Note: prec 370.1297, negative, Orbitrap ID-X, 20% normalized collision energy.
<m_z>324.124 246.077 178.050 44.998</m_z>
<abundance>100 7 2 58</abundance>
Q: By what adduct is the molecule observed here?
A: [M+HCOO]-
Q: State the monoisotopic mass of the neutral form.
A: 325.1314
Q: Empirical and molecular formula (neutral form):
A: C19H19NO4
Q: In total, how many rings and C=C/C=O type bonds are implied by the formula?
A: 11
Q: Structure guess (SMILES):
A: O=C(NCC(O)(c1ccccc1)C1CC1)c1ccc2c(c1)OCO2
